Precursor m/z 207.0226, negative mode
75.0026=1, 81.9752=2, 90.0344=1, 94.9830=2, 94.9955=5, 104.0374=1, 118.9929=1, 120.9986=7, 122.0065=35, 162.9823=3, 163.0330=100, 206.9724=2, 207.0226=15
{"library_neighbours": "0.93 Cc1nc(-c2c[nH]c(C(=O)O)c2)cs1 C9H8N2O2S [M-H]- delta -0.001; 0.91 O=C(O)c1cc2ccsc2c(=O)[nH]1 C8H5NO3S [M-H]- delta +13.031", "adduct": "[M-H]-", "formula": "C9H8N2O2S", "precursor_ion": "C9H7N2O2S-", "neutral_losses": "CO2 (carbon dioxide) to 163.0330", "smiles": "Cc1nc(-c2c[nH]cc2C(=O)O)cs1", "name": "4-(2-methyl-1,3-thiazol-4-yl)-1H-pyrrole-3-carboxylic acid", "instrument": "Orbitrap ID-X", "collision_energy": "NCE 15/20/60 merged"}
